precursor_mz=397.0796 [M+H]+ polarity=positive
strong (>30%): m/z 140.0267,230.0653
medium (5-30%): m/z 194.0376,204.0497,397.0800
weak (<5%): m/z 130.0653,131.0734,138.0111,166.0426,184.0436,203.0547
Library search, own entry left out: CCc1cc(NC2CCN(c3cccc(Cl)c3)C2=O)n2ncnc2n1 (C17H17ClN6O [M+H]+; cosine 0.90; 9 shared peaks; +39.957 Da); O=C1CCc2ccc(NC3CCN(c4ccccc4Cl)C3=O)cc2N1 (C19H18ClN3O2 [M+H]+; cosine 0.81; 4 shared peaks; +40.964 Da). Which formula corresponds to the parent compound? C16H12ClF3N6O. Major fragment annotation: 230.0653 C8H7F3N5+; 204.0497 C6H5F3N5+; 194.0376 C10H9ClNO+; 140.0267 C7H7ClN+. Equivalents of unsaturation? 12. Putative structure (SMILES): O=C1C(Nc2cc(C(F)(F)F)nc3ncnn23)CCN1c1ccc(Cl)cc1. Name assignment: 1-(4-chlorophenyl)-3-{[5-(trifluoromethyl)-[1,2,4]triazolo[1,5-a]pyrimidin-7-yl]amino}pyrrolidin-2-one. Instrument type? Bruker timsTOF Pro 2. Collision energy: 40 eV. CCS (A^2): 194.3.
